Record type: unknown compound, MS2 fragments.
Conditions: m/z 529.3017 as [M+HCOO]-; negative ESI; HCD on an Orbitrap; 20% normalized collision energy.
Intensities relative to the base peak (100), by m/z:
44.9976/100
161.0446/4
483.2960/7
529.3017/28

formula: C26H44O8
class: Lipids and lipid-like molecules > Prenol lipids
smiles: CC1(C(O)CO)C=C2CCC3C(C)(C)C(OC4OC(CO)C(O)C(O)C4O)CCC3(C)C2CC1
name: Darutoside
main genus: Sigesbeckia
